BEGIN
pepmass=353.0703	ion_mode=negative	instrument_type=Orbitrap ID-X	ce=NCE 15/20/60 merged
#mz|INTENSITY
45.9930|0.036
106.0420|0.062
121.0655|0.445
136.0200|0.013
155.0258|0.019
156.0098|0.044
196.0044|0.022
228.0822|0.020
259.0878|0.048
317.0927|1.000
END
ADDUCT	[M+Cl]-
FORMULA	C16H15FN2O4
SMILES	CCc1ccc(OCC(=O)Nc2ccc(F)c([N+](=O)[O-])c2)cc1
